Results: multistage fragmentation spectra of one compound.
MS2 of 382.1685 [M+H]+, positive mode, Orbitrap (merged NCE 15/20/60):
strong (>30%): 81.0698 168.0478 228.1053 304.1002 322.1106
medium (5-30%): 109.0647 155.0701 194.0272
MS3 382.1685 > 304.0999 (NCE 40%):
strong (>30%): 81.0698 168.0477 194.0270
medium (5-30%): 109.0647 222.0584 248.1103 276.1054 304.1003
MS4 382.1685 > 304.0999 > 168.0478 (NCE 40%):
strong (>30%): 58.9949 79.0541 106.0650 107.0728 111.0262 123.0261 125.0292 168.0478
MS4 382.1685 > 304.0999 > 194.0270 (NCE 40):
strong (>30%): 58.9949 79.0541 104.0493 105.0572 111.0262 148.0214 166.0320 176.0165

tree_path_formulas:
C19H28NO5S+ -(C3H10O2)-> C16H18NO3S+ -(C8H8O2)-> C8H10NOS+
C19H28NO5S+ -(C3H10O2)-> C16H18NO3S+ -(C7H10O)-> C9H8NO2S+
Formula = C19H27NO5S
Smiles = CCc1c(C)sc(NC(=O)C2CCCCC2C(=O)O)c1C(=O)OC(C)C
